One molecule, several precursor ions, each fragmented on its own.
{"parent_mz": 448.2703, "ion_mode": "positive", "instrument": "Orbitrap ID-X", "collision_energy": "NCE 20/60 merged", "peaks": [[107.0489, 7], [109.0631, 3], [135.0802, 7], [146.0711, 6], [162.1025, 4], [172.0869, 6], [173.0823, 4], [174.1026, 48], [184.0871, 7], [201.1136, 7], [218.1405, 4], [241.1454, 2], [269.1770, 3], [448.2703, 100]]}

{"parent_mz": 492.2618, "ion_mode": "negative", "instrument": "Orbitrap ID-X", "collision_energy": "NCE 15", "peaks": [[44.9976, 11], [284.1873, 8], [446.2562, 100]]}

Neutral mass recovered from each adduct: 447.2630 from 448.2703 as [M+H]+, 447.2636 from 492.2618 as [M+HCOO]-.
formula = C26H33N5O2
fragments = from the [M+H]+ precursor, 201.1136 C11H13N4+; 184.0871 C11H10N3+; 174.1026 C10H12N3+; 135.0802 C9H11O+; 107.0489 C7H7O+
class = Benzenoids / Benzene and substituted derivatives
smiles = CCOc1ccc(CC(=O)N2CCC3(CC2)Nc2cccnc2N=C3NC2CCCC2)cc1
name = 1-[3'-(CYCLOPENTYLAMINO)-1'H-SPIRO[PIPERIDINE-4,2'-PYRIDO[2,3-B]PYRAZIN]-1-YL]-2-(4-ETHOXYPHENYL)ETHAN-1-ONE
